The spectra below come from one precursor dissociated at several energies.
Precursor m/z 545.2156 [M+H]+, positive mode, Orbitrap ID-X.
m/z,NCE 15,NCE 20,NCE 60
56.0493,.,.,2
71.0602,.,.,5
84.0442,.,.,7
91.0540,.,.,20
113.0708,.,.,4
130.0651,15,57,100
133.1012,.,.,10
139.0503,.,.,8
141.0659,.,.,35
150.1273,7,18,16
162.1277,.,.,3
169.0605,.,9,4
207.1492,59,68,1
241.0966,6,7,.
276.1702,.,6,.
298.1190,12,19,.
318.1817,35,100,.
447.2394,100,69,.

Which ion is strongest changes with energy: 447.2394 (C26H31N4O3+) at the low end, 130.0651 (C9H8N+) at the high end.
Fragments	447.2394 C26H31N4O3+, 318.1817 C17H24N3O3+, 298.1190 C16H16N3O3+, 207.1492 C12H19N2O+, 150.1273 C10H16N+, 141.0659 C6H9N2O2+, 133.1012 C10H13+, 130.0651 C9H8N+
Formula	C26H33N4O7P
Smiles	O=C(CNC(=O)C(COP(=O)(O)O)NC(=O)CCc1c[nH]c2ccccc12)NCCCCc1ccccc1
Name	BRCA1-IN-2
